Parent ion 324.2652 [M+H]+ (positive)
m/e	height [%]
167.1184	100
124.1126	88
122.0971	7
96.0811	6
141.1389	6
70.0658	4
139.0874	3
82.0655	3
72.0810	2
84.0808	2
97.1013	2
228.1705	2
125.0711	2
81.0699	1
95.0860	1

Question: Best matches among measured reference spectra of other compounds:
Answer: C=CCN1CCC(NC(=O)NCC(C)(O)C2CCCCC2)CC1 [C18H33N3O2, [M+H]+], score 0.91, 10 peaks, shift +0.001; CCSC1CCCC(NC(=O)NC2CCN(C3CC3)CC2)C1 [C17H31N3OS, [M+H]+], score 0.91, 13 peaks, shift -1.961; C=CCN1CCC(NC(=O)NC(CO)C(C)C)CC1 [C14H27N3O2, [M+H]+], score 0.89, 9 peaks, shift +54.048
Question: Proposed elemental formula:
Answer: C18H33N3O2
Question: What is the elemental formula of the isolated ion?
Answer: C18H34N3O2+
Question: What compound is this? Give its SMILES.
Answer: O=C(NCCOC1CCCCCC1)NC1CCN(C2CC2)CC1
Question: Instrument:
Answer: Bruker timsTOF Pro 2
Question: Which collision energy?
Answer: 40 eV
Question: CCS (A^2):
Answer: 182.9
